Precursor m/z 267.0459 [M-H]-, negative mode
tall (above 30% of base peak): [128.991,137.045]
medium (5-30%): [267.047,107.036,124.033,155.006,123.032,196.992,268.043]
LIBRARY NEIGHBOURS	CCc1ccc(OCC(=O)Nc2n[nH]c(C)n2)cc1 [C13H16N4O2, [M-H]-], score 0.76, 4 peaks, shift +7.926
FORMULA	C11H10ClFN4O
FRAGMENTS	137.045 C5H5N4O-; 128.991 C6H3ClF-; 107.036 C4H3N4-
GROUPS	amide; benzene ring; aryl fluoride; aryl chloride
SMILES	c1(Cl)cc(C(=O)Nc2nc(C)nn2C)ccc1F
INSTRUMENT	Bruker timsTOF Pro 2
COLLISION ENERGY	40 eV
CCS	158.8
